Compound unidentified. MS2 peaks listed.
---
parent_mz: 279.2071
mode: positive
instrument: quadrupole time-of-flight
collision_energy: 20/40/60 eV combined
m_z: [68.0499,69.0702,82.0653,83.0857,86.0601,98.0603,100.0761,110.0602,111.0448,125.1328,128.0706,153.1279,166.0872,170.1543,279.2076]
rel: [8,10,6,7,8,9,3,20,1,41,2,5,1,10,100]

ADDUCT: [M+H]+
NEUTRAL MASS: 278.1994
PRECURSOR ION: C16H27N2O2+
FRAGMENTS: 125.1328 C9H17+; 110.0602 C6H8NO+; 69.0702 C5H9+
FORMULA: C16H26N2O2
RDBE: 5
GROUPS: amide
SMILES: Cc1noc(C)c1CNC(=O)C1(C)CCC(C)C1(C)C
NAME: (1R,3S)-N-[(3,5-dimethyl-1,2-oxazol-4-yl)methyl]-1,2,2,3-tetramethylcyclopentane-1-carboxamide
